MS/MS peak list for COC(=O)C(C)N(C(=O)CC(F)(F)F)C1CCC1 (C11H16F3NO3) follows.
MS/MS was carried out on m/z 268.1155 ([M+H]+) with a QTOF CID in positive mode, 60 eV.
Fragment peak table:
{"msms": {"83.012": [0.77, "C4H3O2+"],"91.000": [0.41, "C3HF2O+"],"98.098": [0.09, "C6H12N+"],"110.022": [0.03, "C3H3F3N+"],"111.006": [1.00, "C3H2F3O+"]}}
